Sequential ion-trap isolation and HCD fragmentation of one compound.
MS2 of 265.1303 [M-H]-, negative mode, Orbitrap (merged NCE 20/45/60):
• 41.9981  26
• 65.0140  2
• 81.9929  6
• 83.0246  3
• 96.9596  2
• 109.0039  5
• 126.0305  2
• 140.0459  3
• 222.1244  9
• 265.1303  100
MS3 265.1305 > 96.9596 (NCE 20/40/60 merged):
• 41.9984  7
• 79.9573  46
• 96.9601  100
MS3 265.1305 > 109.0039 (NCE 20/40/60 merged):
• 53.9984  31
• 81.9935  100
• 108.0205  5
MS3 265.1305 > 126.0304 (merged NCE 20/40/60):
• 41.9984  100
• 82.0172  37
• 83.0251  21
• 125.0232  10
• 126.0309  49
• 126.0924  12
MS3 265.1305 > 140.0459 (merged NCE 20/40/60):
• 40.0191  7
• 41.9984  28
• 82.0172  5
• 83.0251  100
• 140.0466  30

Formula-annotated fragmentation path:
C12H17N4O3- -(C8H16N2O)-> C4HN2O2-
C12H17N4O3- -(C8H13NO)-> C4H4N3O2-
C12H17N4O3- -(C7H11NO)-> C5H6N3O2-
1. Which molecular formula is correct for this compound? C12H18N4O3
2. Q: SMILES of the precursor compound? c1(C(=O)N(C)C2CCCCC2)[nH]c(=O)[nH]c(=O)c1N
